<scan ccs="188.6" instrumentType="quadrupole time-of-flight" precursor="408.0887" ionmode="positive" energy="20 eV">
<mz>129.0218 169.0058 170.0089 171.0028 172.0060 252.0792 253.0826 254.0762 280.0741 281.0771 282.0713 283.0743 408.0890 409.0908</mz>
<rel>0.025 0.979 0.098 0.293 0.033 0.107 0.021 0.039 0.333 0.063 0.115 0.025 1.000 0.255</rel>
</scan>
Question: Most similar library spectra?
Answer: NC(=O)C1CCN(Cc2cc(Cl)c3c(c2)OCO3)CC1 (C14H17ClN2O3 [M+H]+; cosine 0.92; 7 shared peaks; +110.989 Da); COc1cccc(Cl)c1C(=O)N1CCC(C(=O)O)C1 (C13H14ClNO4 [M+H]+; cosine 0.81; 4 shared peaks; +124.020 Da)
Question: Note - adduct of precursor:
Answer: [M+H]+
Question: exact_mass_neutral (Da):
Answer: 407.0803
Question: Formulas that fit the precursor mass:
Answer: C19H19Cl2N3O3 (+2.6 ppm), C18H15F6NOS (+8.8 ppm), C18H18FN3O3S2 (+10.0 ppm); 199 CHNOPSFCl formulas within 10 ppm
Question: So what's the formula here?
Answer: C19H19Cl2N3O3
Question: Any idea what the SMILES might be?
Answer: COc1ccc(Cl)cc1C(=O)N1CCC(C(=O)Nc2ccc(Cl)cn2)CC1
